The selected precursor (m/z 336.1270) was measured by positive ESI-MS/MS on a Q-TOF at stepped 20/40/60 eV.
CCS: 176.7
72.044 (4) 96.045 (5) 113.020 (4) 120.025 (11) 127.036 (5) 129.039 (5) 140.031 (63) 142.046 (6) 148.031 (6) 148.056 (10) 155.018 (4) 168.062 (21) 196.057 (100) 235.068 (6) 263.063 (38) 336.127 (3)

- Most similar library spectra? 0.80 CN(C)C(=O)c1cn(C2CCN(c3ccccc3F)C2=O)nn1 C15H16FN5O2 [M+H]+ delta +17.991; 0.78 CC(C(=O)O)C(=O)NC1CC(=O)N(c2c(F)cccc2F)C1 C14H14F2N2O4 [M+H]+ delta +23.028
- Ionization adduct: [M+H]+
- Which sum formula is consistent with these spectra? C15H15F2N5O2
- Note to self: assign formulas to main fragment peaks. 196.057 C10H8F2NO+, 168.062 C9H8F2N+, 148.056 C9H7FN+, 142.046 C7H6F2N+, 140.031 C7H4F2N+, 127.036 C7H5F2+, 120.025 C7H3FN+, 113.020 C6H3F2+
- Structural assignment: C1(n2cc(C(=O)N(C)C)nn2)CCN(c2c(F)cccc2F)C1=O
